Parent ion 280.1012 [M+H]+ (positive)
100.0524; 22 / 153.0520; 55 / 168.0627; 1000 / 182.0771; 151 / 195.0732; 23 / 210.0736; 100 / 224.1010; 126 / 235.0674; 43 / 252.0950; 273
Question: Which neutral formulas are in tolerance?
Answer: C12H11F2N5O (+2.7 ppm), C12H19F2NS2 (+4.4 ppm), C8H18N5O2PS (+7.3 ppm), C7H14FN7O2S (+9.1 ppm); 24 CHNOPSFCl formulas within 10 ppm
Question: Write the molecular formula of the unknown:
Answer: C12H11F2N5O
Question: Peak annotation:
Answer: 210.0736 C11H10F2NO+; 182.0771 C10H10F2N+; 168.0627 C9H8F2N+; 153.0520 C9H7F2+
Question: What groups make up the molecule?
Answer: amide; benzene ring; aryl fluoride
Question: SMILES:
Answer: O=C(Cn1cnnn1)N1CCc2c(F)ccc(F)c2C1
Question: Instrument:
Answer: Bruker timsTOF Pro 2
Question: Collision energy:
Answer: 20 eV
Question: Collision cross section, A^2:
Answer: 252.6
